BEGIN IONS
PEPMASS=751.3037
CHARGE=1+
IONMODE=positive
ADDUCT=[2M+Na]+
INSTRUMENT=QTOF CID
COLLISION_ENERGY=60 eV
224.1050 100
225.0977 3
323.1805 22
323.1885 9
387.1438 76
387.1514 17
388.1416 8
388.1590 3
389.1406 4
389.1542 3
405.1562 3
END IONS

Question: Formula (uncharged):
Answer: C17H24N4O3S
Question: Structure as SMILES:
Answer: C1CCCOC1CS(=O)(=O)Nc1ccccc1-c1nc(C(C)C)n[nH]1
Question: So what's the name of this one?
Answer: 1-(oxan-2-yl)-N-{2-[3-(propan-2-yl)-1H-1,2,4-triazol-5-yl]phenyl}methanesulfonamide
